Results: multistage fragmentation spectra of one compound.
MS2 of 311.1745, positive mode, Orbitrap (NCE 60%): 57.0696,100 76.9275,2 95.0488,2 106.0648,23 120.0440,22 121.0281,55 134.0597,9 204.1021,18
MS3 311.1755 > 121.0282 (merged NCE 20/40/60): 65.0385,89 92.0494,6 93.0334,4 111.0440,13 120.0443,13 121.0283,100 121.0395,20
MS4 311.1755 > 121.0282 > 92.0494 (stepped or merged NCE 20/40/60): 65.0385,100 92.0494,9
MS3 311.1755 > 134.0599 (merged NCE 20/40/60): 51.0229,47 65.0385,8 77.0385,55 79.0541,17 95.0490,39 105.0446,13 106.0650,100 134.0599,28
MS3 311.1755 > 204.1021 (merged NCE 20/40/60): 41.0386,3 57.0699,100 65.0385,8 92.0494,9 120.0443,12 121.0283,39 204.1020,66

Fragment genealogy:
C19H23N2O2+ -(C11H15NO)-> C8H8NO+
C19H23N2O2+ -(C7H9N)-> C12H14NO2+
What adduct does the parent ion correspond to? [M+H]+. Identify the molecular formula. C19H22N2O2. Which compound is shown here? 4-[(2,2-dimethylpropanoyl)amino]-N-methyl-N-phenylbenzamide. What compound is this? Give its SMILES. CN(C(=O)c1ccc(NC(=O)C(C)(C)C)cc1)c1ccccc1.
